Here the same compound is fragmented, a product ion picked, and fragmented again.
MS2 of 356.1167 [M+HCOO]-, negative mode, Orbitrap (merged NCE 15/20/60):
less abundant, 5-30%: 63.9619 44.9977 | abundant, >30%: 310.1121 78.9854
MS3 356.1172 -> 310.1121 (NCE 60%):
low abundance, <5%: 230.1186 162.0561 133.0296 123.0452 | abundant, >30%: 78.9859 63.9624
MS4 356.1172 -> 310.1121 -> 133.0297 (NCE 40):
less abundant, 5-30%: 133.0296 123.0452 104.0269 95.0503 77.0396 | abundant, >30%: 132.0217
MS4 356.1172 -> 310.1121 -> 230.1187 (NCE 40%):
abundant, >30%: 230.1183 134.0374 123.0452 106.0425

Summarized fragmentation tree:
C16H22NO6S- -(CH2O2)-> C15H20NO4S- -(C7H15NO2S)-> C8H5O2-
C16H22NO6S- -(CH2O2)-> C15H20NO4S- -(CH4O2S)-> C14H16NO2-
Q: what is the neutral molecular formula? C15H21NO4S. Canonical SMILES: CS(=O)(=O)C1CCCN(C(=O)Cc2ccc(O)cc2)CC1.
